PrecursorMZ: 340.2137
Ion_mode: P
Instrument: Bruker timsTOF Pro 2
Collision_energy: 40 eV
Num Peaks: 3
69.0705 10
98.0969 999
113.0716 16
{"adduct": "[M+H]+", "neutral_mass": "339.2059", "formula": "C19H25N5O", "fragments": "98.0969 C6H12N+", "groups": "amide, secondary amine, tertiary amine, benzene ring, pyrimidine", "smiles": "NC(=O)c1ccc(CN(Cc2cncnc2)C2CCCNCC2)cc1", "name": "4-{[(azepan-4-yl)[(pyrimidin-5-yl)methyl]amino]methyl}benzamide"}
